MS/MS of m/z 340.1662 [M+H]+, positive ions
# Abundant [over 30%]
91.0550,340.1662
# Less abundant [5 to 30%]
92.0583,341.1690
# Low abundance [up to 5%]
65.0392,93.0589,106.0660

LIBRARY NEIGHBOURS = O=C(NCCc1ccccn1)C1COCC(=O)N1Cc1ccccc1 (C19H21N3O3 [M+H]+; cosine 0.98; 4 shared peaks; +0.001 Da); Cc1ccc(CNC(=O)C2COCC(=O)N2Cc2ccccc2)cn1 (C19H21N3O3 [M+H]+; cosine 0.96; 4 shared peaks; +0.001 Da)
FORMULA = C19H21N3O3
SMILES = O=C(NCCc1cccnc1)C1COCC(=O)N1Cc1ccccc1
INSTRUMENT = Bruker timsTOF Pro 2
COLLISION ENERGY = stepped 20/40/60 eV
CCS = 173.4
